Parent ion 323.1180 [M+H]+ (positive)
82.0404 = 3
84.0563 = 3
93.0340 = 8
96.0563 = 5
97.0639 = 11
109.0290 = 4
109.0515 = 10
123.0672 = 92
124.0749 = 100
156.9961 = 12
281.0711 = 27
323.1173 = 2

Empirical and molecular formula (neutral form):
C14H18N4O3S
Which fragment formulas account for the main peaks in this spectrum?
281.0711 C11H13N4O3S+, 156.9961 C6H5O3S+, 123.0672 C5H7N4+, 109.0515 C4H5N4+, 96.0563 C4H6N3+, 93.0340 C6H5O+
What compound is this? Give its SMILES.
CC(C)Oc1ccc(S(=O)(=O)N2CCCn3ncnc32)cc1
Which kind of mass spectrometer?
Bruker timsTOF Pro 2
Which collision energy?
40 eV
